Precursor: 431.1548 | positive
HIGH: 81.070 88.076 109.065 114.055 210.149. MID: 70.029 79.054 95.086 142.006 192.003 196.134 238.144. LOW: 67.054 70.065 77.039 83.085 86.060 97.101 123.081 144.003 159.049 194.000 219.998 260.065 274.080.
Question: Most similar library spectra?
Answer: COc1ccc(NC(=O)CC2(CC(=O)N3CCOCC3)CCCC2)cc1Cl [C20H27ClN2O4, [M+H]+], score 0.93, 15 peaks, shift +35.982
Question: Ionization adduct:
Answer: [M+H]+
Question: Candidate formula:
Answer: C20H25ClF2N2O4
Question: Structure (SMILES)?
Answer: O=C(CC1(CC(=O)N2CCOCC2)CCCC1)Nc1ccc(OC(F)F)c(Cl)c1
Question: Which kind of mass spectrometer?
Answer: Bruker timsTOF Pro 2
Question: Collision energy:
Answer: 60 eV
Question: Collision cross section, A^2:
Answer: 205.1
